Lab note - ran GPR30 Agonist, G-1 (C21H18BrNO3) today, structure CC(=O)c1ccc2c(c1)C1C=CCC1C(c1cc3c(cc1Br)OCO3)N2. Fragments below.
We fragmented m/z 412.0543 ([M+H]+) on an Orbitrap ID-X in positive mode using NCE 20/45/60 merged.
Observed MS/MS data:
mass/charge             Relative intensity [%]  annotation
43.0179                 28                      C2H3O+
106.0651                24                      C7H8N+
130.0651                22                      C9H8N+
135.0440                28                      C8H7O2+
146.0600                33                      C9H8NO+
148.0757                46                      C9H10NO+
170.0965                18                      C12H12N+
172.0758                24                      C11H10NO+
212.9548                100                     C8H6BrO2+
252.0658                20
346.0075                22                      C16H13BrNO3+
412.0545                49                      C21H19BrNO3+
